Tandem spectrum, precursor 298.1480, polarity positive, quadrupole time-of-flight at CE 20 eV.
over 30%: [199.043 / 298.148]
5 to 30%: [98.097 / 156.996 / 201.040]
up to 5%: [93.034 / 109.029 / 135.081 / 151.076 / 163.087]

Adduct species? [M+H]+
Candidate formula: C15H23NO3S
Structural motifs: sulfonamide, benzene ring, piperidine
Proposed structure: CCCOc1ccc(S(=O)(=O)N2CCC(C)CC2)cc1
